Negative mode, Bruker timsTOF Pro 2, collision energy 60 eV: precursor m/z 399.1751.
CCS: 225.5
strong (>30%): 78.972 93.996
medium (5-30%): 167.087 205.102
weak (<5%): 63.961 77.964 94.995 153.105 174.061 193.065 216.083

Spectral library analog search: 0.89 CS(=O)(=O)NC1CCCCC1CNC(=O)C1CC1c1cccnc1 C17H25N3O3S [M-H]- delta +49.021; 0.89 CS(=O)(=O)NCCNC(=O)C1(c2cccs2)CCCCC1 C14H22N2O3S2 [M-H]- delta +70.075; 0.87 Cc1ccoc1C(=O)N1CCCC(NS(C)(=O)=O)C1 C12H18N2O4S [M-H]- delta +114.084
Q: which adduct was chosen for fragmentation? [M-H]-
Determine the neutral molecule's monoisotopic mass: 400.1821
Which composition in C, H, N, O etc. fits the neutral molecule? C22H28N2O3S
Annotated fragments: 205.102 C8H17N2O2S-, 193.065 C6H13N2O3S-, 167.087 C13H11-, 93.996 CH4NO2S-, 78.972 HNO2S-
Detected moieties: amide; sulfonamide; benzene ring
Suggested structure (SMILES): CS(=O)(=O)NC1CCCCC1CNC(=O)C1CC1c1ccc2ccccc2c1
